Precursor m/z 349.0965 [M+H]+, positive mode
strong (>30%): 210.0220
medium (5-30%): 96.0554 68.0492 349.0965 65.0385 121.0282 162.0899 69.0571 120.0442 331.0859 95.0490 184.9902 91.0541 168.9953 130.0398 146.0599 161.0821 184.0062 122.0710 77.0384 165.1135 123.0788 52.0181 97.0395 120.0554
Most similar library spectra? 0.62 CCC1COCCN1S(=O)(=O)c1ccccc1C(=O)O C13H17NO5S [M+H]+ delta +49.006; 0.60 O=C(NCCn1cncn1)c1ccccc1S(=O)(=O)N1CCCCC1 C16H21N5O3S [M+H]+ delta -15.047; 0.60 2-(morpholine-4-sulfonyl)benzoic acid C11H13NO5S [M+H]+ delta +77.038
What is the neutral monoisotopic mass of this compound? 348.0892
Which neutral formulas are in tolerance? C15H16N4O4S (0.0 ppm), C14H24Cl2F2OS (-0.2 ppm), C18H15F3N2S (-4.5 ppm); 56 CHNOPSFCl formulas within 5 ppm
Molecular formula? C15H16N4O4S
Propose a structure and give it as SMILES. O=S(=O)(c1ccccc1C(=O)O)N1CCN(c2cnccn2)CC1
Which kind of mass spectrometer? Orbitrap ID-X, MSn scans merged into one pseudo-MS2
Collision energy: merged NCE 20/30/40/60
